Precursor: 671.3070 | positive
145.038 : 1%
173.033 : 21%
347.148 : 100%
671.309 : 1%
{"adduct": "[2M+Na]+", "formula": "C18H20N4O2", "fragments": "347.148 C18H20N4NaO2+, 173.033 C7H6N2NaO2+", "rdbe": "11", "groups": "amide, nitrile, benzene ring", "smiles": "CCCN(Cc1ccc(C#N)cc1)C(=O)c1nc(C)c(C)[nH]c1=O", "instrument": "Bruker timsTOF Pro 2", "collision_energy": "stepped 20/40/60 eV", "ccs": "251.9"}
